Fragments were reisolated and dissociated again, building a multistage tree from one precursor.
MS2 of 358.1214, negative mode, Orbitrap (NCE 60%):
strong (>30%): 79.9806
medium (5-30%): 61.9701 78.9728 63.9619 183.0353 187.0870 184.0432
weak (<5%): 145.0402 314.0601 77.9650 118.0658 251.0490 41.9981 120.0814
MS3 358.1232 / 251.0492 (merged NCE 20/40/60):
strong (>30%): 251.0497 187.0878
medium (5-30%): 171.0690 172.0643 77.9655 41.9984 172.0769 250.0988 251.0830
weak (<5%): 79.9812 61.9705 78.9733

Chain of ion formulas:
C18H20N3O3S-, minus C7H9N gives C11H11N2O3S-
- By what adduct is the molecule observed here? [M-H]-
- Give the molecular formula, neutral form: C18H21N3O3S
- What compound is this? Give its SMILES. Cc1cc(S(N)(=O)=O)cc(C(=O)N2CCCC2c2ccncc2)c1C
